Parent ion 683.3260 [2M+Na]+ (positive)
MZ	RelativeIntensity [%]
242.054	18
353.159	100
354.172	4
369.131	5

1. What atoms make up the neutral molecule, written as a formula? C17H22N4O3
2. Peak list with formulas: 353.159 C17H22N4NaO3+, 242.054 C10H9N3NaO3+
3. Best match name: 3,6-dimethyl-5-{7-methyl-1,7-diazaspiro[3.5]nonane-1-carbonyl}-3H,4H-furo[2,3-d]pyrimidin-4-one
4. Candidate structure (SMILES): Cc1oc2ncn(C)c(=O)c2c1C(=O)N1CCC12CCN(C)CC2
5. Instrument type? Bruker timsTOF Pro 2
6. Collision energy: 40 eV
7. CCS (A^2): 251.2
